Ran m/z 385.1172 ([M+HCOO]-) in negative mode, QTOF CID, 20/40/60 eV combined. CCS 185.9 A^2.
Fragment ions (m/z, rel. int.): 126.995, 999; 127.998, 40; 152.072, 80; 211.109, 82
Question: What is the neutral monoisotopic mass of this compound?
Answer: 340.1190
Question: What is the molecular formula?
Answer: C16H21ClN2O4
Question: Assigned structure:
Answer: c1ccc(OCCC(=O)N2CCCC(O)(CC(N)=O)C2)c(Cl)c1
